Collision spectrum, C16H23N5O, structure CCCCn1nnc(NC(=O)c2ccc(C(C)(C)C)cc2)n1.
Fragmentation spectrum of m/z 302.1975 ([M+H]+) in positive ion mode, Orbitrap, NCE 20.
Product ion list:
strong (>30%): 302.1974 [C16H24N5O+]
medium (5-30%): 161.0960 [C11H13O+] 246.1347 [C12H16N5O+]
weak (<5%): 284.1870 [C16H22N5+]
